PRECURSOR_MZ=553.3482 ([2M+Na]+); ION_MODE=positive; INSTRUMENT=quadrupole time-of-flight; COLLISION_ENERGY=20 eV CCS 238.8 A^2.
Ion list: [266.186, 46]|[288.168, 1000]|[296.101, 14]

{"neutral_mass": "265.1790", "formula": "C14H23N3O2", "precursor_ion": "C28H46N6NaO4+"}
